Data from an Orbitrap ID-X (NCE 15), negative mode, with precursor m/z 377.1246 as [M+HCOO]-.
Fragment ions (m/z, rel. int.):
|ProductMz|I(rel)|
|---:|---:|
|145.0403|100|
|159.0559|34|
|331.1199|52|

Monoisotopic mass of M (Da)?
332.1273
Formula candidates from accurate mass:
C11H17F5N4O2 (-2.3 ppm), C19H16N4O2 (-2.8 ppm), C12H16N10S (-4.9 ppm); 34 CHNOPSFCl formulas within 5 ppm
Elemental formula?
C19H16N4O2
What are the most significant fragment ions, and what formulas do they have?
331.1199 C19H15N4O2-, 159.0559 C9H7N2O-, 145.0403 C8H5N2O-
Give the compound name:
3-cyano-N-[1-(3-phenyl-1,2,4-oxadiazol-5-yl)propan-2-yl]benzamide
Report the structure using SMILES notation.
CC(Cc1nc(-c2ccccc2)no1)NC(=O)c1cccc(C#N)c1
